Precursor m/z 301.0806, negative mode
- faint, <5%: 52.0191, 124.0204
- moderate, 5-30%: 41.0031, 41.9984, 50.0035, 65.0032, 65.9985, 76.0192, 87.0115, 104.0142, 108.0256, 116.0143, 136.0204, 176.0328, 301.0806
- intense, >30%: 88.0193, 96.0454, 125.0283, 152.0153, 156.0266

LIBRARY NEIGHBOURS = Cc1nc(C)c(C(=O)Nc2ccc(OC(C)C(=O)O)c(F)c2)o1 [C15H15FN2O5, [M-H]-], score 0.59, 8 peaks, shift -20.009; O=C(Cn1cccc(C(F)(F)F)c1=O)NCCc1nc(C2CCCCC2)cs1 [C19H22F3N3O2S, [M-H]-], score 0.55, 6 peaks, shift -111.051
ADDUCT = [M-H]-
NEUTRAL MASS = 302.0878
CANDIDATE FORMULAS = C13H13F3N2O3 (+0.2 ppm), C12H24Cl2O2S (+1.6 ppm), C11H18N4O2S2 (+2.5 ppm); 27 CHNOPSFCl formulas within 5 ppm
FORMULA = C13H13F3N2O3
FRAGMENTS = 156.0266 C7H4F2NO-, 125.0283 C6H4FNO-, 88.0193 C6H2N-
SMILES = O=C1CCCC(C(=O)Nc2ccc(OC(F)F)c(F)c2)N1
INSTRUMENT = Orbitrap ID-X, MSn scans merged into one pseudo-MS2
COLLISION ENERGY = stepped or merged NCE 20/40/45/60
